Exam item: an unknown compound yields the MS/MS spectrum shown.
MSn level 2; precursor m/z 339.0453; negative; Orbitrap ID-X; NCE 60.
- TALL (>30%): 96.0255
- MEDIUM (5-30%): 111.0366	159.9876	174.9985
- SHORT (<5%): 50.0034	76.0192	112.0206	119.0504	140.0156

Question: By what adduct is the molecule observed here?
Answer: [M-H]-
Question: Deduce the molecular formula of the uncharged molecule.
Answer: C14H13FN2O5S
Question: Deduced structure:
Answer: O=C(O)C(Cc1ccc(O)cc1)NS(=O)(=O)c1cncc(F)c1
